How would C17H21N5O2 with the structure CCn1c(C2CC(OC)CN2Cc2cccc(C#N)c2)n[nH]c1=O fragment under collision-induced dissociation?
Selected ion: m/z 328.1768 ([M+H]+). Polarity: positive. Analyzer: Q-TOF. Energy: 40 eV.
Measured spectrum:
116.050	100%
183.092	90%
215.118	32%
89.039	3%
159.067	2%
